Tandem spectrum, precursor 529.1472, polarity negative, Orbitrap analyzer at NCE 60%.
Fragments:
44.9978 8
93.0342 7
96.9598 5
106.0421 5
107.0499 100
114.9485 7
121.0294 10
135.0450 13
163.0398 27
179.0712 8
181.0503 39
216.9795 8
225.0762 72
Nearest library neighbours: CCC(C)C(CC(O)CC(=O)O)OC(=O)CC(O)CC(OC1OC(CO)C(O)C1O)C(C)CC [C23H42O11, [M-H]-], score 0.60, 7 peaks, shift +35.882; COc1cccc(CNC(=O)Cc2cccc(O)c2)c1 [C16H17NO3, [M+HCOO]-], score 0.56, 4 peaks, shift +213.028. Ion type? [M+Cl]-. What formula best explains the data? C24H30O11. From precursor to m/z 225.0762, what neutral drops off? C13H17ClO6. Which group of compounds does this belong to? Organooxygen compounds / Carbohydrates and carbohydrate conjugates. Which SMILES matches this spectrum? CC(O)C(O)(Cc1ccc(O)cc1)C(=O)OCc1ccc(OC2OC(CO)C(O)C(O)C2O)cc1. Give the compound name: challenge-204.
